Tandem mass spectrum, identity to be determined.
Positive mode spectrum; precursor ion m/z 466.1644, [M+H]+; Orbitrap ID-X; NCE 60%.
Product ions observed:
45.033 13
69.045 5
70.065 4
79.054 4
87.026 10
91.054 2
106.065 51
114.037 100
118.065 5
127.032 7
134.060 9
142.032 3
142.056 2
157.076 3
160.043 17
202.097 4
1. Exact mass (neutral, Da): 465.1570
2. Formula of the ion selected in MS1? C21H28N3O7S+
3. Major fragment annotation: 160.043 C6H10NO2S+; 114.037 C5H8NS+; 106.065 C7H8N+; 87.026 C4H7S+; 45.033 C2H5O+
4. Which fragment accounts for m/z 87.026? C4H7S+
5. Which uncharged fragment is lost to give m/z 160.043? C15H18N2O5
6. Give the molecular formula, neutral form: C21H27N3O7S
7. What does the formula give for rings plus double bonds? 10
8. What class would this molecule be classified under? Lactams / Beta lactams
9. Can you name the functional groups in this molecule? ester, amide, lactam, primary amine, thioether, benzene ring
10. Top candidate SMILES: CCOC(=O)OC(C)OC(=O)C1N2C(=O)C(NC(=O)C(N)c3ccccc3)C2SC1(C)C
11. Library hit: bacampicillin
